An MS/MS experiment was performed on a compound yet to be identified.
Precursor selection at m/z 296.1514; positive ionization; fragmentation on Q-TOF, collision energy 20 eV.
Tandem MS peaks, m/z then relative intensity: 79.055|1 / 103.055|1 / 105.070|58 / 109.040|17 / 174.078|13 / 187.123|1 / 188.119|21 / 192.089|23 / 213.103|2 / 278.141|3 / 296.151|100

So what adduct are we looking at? [M+H]+
Mass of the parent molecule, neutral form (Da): 295.1433
Give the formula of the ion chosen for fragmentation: C16H18N5O+
Can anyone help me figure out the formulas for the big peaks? 278.141 C16H16N5+; 192.089 C8H10N5O+; 188.119 C11H14N3+; 174.078 C8H8N5+; 109.040 C5H5N2O+; 105.070 C8H9+
Which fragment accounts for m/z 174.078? C8H8N5+
What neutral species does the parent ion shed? H2O (water) to 278.141
Identify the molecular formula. C16H17N5O
Total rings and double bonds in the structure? 11
Identify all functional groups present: amide; benzene ring; pyrazole
Structure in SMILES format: Cc1cc(C(=O)Nc2ccnn2CCc2ccccc2)[nH]n1
What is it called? 3-methyl-N-[1-(2-phenylethyl)-1H-pyrazol-5-yl]-1H-pyrazole-5-carboxamide
